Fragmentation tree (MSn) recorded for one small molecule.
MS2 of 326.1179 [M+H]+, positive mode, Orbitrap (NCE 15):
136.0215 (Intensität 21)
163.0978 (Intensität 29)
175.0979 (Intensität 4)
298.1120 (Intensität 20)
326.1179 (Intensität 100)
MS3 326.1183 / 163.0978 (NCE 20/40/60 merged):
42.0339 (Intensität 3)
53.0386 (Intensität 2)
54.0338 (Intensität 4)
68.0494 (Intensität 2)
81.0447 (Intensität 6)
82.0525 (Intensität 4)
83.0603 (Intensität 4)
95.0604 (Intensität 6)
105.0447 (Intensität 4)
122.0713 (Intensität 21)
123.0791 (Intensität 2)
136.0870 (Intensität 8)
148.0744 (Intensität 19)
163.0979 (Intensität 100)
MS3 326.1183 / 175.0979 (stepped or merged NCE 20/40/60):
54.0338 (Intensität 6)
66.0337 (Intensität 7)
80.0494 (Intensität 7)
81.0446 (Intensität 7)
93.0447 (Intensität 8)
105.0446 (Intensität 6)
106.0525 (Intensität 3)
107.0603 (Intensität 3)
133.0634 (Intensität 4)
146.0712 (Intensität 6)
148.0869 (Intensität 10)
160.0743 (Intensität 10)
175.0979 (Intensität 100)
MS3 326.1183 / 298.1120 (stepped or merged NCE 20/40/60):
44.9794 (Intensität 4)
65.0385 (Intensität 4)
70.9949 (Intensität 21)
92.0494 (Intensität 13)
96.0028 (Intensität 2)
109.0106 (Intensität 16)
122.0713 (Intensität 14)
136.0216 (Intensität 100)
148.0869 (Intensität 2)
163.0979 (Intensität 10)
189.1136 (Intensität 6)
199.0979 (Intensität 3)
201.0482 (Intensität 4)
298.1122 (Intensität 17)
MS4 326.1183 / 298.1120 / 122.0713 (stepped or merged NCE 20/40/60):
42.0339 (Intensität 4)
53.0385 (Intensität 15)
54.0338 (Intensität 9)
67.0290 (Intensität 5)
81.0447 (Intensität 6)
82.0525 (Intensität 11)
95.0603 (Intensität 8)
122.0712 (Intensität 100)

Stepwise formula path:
C15H16N7S+, minus C7H5N3S gives C8H11N4+
C15H16N7S+, minus C6H5N3S gives C9H11N4+
C15H16N7S+, minus N2 gives C15H16N5S+
FORMULA: C15H15N7S
SMILES: Cc1cc(NCc2cn(-c3cccs3)nn2)n2nc(C)cc2n1
